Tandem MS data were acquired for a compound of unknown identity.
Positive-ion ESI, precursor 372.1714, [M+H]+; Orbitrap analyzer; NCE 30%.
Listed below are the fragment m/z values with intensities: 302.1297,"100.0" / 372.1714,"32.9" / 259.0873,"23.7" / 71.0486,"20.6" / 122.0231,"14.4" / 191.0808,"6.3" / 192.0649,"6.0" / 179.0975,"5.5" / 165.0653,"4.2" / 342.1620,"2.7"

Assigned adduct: [M+H]+. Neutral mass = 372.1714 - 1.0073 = 371.1641 Da.
Accurate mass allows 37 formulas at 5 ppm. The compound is C20H22FN3O3 (-1.1 ppm, 11 rings plus double bonds).
Fragment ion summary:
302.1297 C16H17FN3O2+, loss of C4H6O
192.0649 C10H10NO3+, loss of C10H13FN2
191.0808 C10H11N2O2+, loss of C10H12FNO
179.0975 C10H12FN2+, loss of C10H11NO3
165.0653 C8H9N2O2+, loss of C12H14FNO
122.0231 C6H4NO2+, loss of C14H19FN2O
71.0486 C4H7O+, loss of C16H16FN3O2
Likely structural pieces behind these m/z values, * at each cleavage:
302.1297 *Oc1cc(C(=O)N2CCN(c3ccc(F)cc3)CC2)ccn1
192.0649 *C(=O)c1ccnc(OC2CCOC2)c1
179.0975 *N1CCN(c2ccc(F)cc2)CC1
122.0231 *Oc1cc(C(*)=O)ccn1
These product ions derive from O=C(c1ccnc(OC2CCOC2)c1)N1CCN(c2ccc(F)cc2)CC1, molecular formula C20H22FN3O3.
